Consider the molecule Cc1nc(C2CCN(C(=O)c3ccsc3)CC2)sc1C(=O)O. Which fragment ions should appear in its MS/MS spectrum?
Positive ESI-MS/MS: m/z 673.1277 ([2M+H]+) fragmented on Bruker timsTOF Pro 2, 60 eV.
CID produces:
strong (>30%): 110.9902 [C5H3OS+]
medium (5-30%): 113.9892 124.0764
